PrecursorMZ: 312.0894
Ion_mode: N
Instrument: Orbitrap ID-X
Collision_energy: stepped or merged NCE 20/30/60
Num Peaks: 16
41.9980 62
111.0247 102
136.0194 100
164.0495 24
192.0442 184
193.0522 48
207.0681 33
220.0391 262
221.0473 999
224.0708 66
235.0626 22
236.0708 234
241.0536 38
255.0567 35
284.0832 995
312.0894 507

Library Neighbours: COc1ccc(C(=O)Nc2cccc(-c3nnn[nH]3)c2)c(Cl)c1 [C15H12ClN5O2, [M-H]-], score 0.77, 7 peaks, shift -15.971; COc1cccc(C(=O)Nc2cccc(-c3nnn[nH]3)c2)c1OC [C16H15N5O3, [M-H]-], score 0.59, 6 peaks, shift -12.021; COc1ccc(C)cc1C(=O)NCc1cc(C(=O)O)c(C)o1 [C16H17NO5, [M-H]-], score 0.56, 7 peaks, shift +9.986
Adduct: [M-H]-
Candidate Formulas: C15H20FNOS2 (-1.1 ppm), C11H17F2NO7 (-2.0 ppm), C15H12FN5O2 (-2.6 ppm), C8H17F5N3O2P (-3.8 ppm), C16H16N3O2P (-4.3 ppm); 24 CHNOPSFCl formulas within 5 ppm
Formula: C15H12FN5O2
Rdbe: 12
Smiles: COc1ccc(C(=O)Nc2cccc(-c3nn[nH]n3)c2)c(F)c1
